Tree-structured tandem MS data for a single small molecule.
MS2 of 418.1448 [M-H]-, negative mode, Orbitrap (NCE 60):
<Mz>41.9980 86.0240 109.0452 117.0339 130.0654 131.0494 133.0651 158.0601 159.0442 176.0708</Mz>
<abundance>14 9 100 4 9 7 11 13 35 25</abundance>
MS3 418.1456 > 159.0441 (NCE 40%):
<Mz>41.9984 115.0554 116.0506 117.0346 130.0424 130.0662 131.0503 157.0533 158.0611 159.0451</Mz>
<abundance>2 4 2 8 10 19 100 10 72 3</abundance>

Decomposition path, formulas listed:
C25H21FNO4- -(C15H14FNO2)-> C10H7O2-
Formula: C25H22FNO4
Smiles: CC(Cc1ccccc1F)(NC(=O)OCC1c2ccccc2-c2ccccc21)C(=O)O
